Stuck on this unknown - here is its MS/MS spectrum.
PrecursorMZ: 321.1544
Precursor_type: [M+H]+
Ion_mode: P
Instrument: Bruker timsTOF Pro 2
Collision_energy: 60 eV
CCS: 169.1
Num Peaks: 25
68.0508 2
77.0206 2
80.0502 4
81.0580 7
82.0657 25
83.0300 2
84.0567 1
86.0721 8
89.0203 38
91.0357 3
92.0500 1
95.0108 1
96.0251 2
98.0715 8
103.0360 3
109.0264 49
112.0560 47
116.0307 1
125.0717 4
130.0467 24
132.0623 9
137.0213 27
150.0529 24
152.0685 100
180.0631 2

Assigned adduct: [M+H]+. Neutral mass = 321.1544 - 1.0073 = 320.1471 Da.
Searched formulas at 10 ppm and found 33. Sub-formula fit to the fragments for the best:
C13H19F3N4O2 +3.5 ppm, 100%
C13H22F2N4OS -3.5 ppm, 93%
C16H18F2N4O +7.0 ppm, 100%
C12H21FN4O5 -7.7 ppm, 93%
C18H19F3N2 -9.1 ppm, 95%
Explained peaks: C13H19F3N4O2 ties C16H18F2N4O. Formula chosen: C13H19F3N4O2 (+3.5 ppm, RDBE 5).
So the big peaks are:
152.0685 C6H9F3N+, loss of C7H11N3O2
150.0529 C6H7F3N+, loss of C7H13N3O2
137.0213 C5H4F3O+, loss of C8H16N4O
112.0560 C6H7FN+, loss of C7H13F2N3O2
109.0264 C4H4F3+, loss of C9H16N4O2
89.0203 C4H3F2+, loss of C9H17FN4O2
82.0657 C5H8N+, loss of C8H12F3N3O2
Likely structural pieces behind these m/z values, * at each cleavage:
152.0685 *C1CN(C)CC1C(F)(F)F
150.0529 *C1CN(C)CC1C(F)(F)F
82.0657 *C1CN(C)CC1*
Structure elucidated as C1(C(=O)NCCc2noc(CC)n2)CN(C)CC1C(F)(F)F; its formula is C13H19F3N4O2.
